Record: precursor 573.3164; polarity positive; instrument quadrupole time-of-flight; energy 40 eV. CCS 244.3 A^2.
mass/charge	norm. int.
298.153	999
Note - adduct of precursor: [2M+Na]+
Q: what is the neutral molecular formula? C15H21N3O2
What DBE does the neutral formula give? 7
